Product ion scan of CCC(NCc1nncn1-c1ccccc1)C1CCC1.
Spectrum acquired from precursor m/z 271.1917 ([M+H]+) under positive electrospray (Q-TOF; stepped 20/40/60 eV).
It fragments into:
# m/z	Intensity %	ion
77.039	6.3	C6H5+
91.055	2.9	C7H7+
97.102	4.9	C7H13+
104.050	2.9
126.128	11.7	C8H16N+
146.072	100.0	C8H8N3+
175.099	9.0	C9H11N4+
Collision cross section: 167.5
